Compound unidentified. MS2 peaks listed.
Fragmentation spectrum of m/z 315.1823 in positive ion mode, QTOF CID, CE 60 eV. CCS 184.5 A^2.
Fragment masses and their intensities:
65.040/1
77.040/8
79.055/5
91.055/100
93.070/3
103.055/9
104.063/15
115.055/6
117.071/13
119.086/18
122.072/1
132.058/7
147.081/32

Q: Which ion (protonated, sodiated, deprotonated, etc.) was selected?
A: [M+H]+
Q: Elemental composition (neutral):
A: C17H22N4O2
Q: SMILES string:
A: O1CCC(c2nnc(CNC(=O)c3ccc(C(C)C)cc3)[nH]2)C1
Q: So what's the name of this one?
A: N-{[5-(oxolan-3-yl)-4H-1,2,4-triazol-3-yl]methyl}-4-(propan-2-yl)benzamide
